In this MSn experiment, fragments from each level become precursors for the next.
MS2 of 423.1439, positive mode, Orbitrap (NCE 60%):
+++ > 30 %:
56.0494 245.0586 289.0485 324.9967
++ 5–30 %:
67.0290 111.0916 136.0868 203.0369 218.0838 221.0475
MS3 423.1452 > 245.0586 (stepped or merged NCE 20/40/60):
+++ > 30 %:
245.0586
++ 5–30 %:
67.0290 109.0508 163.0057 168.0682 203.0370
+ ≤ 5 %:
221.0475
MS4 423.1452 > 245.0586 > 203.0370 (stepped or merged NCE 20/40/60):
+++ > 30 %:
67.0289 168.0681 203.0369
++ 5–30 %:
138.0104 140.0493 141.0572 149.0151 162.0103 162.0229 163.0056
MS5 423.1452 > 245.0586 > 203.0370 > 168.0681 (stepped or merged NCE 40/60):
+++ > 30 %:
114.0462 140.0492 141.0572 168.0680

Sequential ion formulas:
C20H20ClN8O+ -(C8H10N4O)-> C12H10ClN4+ -(CH2N2)-> C11H8ClN2+ -(Cl)-> C11H8N2+
Adduct: [M+H]+
Formula: C20H19ClN8O
Smiles: Cc1nn(C)c(C)c1C=NNC(=O)c1nc2nc(-c3ccc(Cl)cc3)cc(C)n2n1
